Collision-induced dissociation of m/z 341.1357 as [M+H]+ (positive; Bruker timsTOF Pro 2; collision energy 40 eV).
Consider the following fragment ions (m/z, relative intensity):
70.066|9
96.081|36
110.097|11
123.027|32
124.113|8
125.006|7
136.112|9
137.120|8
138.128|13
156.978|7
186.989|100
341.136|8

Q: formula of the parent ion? C16H25N2O2S2+. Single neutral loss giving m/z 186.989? C9H18N2. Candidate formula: C16H24N2O2S2. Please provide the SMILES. CSc1ccccc1S(=O)(=O)N1CCCC2CNCCCC21.
